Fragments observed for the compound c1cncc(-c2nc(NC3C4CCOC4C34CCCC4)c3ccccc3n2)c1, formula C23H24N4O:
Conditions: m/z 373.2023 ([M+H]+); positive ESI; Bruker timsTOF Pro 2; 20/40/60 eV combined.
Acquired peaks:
high [above 30% of base peak]: [223.098 [C13H11N4+], 373.203 [C23H25N4O+]]
mid [5-30%]: [79.054 [C6H7+], 81.070 [C6H9+], 83.049 [C5H7O+], 91.054 [C7H7+], 105.070 [C8H9+], 206.072 [C13H8N3+]]
Ion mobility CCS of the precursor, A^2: 194.7
